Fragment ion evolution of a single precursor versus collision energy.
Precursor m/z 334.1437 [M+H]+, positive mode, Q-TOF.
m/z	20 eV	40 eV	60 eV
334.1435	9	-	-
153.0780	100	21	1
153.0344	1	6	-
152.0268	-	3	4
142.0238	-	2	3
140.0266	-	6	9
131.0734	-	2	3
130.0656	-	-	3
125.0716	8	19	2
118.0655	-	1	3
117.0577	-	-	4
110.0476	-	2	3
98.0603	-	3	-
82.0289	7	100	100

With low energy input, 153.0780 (C6H9N4O+) is the prominent product ion; with high energy input, 82.0289 (C4H4NO+) is.
FRAGMENTS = 153.0780 C6H9N4O+, 82.0289 C4H4NO+
FORMULA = C16H20ClN5O
SMILES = Cn1cc(C(=O)N2CCN(c3ccc(Cl)cc3)CC2(C)C)nn1
